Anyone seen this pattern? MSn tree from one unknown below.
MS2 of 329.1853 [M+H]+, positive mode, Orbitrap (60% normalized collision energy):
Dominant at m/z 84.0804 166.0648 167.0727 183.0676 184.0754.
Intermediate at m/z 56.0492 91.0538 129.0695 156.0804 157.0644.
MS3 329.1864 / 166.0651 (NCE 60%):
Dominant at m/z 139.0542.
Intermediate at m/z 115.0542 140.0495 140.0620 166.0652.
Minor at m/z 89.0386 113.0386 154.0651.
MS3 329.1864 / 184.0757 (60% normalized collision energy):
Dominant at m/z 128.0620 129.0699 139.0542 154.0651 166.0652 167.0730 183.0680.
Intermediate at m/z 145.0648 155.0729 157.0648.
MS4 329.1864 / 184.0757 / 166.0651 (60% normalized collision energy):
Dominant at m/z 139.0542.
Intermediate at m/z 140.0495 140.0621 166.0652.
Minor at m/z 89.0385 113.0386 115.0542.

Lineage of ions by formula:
C19H25N2O3+, minus C7H17NO3 gives C12H8N+
C19H25N2O3+, minus C7H15NO2 gives C12H10NO+, minus H2O gives C12H8N+
- Formula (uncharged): C19H24N2O3
- Structure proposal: C1CC(OCCO)CCN1C(=O)c1c[nH]cc1Cc1ccccc1
